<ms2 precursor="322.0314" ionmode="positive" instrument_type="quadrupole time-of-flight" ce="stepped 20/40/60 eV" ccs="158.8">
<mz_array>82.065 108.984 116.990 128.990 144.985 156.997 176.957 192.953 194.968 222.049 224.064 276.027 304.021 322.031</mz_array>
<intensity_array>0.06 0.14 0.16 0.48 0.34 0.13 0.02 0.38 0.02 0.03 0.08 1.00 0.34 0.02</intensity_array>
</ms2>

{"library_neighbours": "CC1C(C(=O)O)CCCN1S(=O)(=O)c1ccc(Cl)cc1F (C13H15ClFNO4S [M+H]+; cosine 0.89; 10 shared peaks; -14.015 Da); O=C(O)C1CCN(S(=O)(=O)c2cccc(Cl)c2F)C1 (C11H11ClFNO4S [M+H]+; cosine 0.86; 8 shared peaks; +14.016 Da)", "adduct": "[M+H]+", "formula": "C12H13ClFNO4S", "precursor_ion": "C12H14ClFNO4S+", "smiles": "c1cc(F)c(S(=O)(=O)N2CC(C)C(C(=O)O)C2)c(Cl)c1"}
